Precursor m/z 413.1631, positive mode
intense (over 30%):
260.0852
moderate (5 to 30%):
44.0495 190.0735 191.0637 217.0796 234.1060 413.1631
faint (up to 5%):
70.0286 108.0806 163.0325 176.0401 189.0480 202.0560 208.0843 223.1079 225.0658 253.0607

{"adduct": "[M+H]+", "neutral_mass": "412.1569", "candidate_formulas": "C16H31Cl2N4O2P (-0.8 ppm), C21H24N4O3S (-2.6 ppm), C14H29N4O6PS (+3.1 ppm); 80 CHNOPSFCl formulas within 5 ppm", "formula": "C21H24N4O3S", "smiles": "COc1cccc(NC(=O)NCCn2nc(-c3ccsc3)cc2C2CC2)c1OC", "instrument": "Orbitrap ID-X", "collision_energy": "merged NCE 15/20/60"}
